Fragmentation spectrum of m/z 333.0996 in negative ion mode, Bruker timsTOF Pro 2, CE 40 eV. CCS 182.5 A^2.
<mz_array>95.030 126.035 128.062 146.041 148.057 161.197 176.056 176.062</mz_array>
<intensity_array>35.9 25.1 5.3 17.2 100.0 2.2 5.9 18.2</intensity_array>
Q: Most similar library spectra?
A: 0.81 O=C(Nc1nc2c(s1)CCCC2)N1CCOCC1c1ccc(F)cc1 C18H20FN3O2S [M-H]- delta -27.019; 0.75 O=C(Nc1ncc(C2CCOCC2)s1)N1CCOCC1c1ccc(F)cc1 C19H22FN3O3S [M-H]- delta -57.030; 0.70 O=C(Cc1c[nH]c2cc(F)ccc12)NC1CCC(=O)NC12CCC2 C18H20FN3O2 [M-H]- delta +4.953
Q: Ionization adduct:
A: [M-H]-
Q: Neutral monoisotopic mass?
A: 334.1077
Q: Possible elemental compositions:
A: C13H17F3N4OS (-1.9 ppm), C15H15FN4O4 (-2.6 ppm), C13H22F4OS2 (+6.2 ppm), C18H19FO3S (+8.9 ppm); 80 CHNOPSFCl formulas within 10 ppm
Q: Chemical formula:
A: C15H15FN4O4
Q: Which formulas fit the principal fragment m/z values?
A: 176.062 C9H7FN3-; 95.030 C6H4F-
Q: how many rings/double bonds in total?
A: 10
Q: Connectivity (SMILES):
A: c1(C(=O)N2CCOCC2C(=O)O)nnn(-c2ccc(F)cc2)c1C
